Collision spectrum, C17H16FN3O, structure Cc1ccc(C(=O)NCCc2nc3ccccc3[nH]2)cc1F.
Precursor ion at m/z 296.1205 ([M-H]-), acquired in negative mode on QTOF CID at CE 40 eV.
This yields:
|n|ProductMz|I(rel)|
|-----|-----|-----|
|1|131.061|1.00|
|2|130.053|0.12|
|3|143.061|0.05|
CCS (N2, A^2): 193.9
